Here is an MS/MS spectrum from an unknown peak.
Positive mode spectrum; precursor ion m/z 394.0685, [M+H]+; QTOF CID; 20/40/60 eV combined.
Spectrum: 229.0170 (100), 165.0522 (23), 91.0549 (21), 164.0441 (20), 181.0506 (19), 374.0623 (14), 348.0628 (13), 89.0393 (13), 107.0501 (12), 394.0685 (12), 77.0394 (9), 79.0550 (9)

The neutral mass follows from [M+H]+ as 394.0685 - 1.0073 = 393.0612 Da.
188 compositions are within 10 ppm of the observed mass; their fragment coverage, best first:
C22H10F3NO3 -0.1 ppm, 100%
C19H15Cl2F2N3 +0.3 ppm, 100%
C14H14F3N3O5S +1.5 ppm, 100%
Fragment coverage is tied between C14H14F3N3O5S and C22H10F3NO3; the assignment is C14H14F3N3O5S (+1.5 ppm, RDBE 8).
Product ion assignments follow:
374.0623 C14H14F2N3O5S+, loss of hydrogen fluoride (FH)
348.0628 C13H13F3N3O3S+, loss of formic acid (or H2O + CO) (CH2O2)
229.0170 C9H9O5S+, loss of C5H6F3N3
164.0441 C5H5F3N3+, loss of C9H10O5S
Explained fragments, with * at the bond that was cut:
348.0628 *Cc1ccc(OC)c(S(=O)(=O)Nc2cn(C)nc2C(F)(F)F)c1
229.0170 *S(=O)(=O)c1cc(CC(=O)O)ccc1OC
164.0441 *Nc1cn(C)nc1C(F)(F)F
Candidate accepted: COc1ccc(CC(=O)O)cc1S(=O)(=O)Nc1cn(C)nc1C(F)(F)F, C14H14F3N3O5S.
